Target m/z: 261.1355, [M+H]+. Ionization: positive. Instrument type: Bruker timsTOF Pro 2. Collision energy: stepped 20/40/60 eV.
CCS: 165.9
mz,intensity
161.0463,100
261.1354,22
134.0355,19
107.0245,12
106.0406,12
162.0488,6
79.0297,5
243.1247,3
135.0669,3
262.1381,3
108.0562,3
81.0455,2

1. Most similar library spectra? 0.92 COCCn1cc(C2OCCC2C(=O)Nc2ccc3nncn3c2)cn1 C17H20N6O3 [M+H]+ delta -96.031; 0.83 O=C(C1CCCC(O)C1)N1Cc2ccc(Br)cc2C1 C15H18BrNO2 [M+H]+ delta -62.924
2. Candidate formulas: C13H16N4O2 (+3.5 ppm), C7H18F2N4O4 (-5.3 ppm), C12H20O6 (+8.6 ppm); 12 CHNOPSFCl formulas within 10 ppm
3. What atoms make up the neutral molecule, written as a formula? C13H16N4O2
4. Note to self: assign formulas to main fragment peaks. 243.1247 C13H15N4O+, 161.0463 C7H5N4O+, 135.0669 C6H7N4+
5. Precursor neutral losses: H2O (water) to 243.1247
6. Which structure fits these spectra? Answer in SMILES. CC(O)(C(=O)Nc1ccc2nncn2c1)C1CCC1
